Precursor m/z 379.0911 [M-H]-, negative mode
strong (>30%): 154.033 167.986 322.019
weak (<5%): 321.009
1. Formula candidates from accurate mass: C15H24O7S2 (+5.3 ppm), C18H21ClN2O3S (+5.9 ppm), C12H22ClN6O2PS (+8.6 ppm), C11H15ClF6N6 (+8.6 ppm); 166 CHNOPSFCl formulas within 10 ppm
2. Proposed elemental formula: C18H21ClN2O3S
3. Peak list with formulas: 322.019 C14H11ClN2O3S-; 321.009 C14H10ClN2O3S-; 167.986 C7H3ClNO2-; 154.033 C7H8NOS-
4. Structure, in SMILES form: CC(C)COc1ccc(NC(=O)c2cnc(C3CCCO3)s2)cc1Cl
5. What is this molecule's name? N-[3-chloro-4-(2-methylpropoxy)phenyl]-2-(oxolan-2-yl)-1,3-thiazole-5-carboxamide
6. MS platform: Bruker timsTOF Pro 2
7. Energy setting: 40 eV
8. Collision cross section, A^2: 201.8
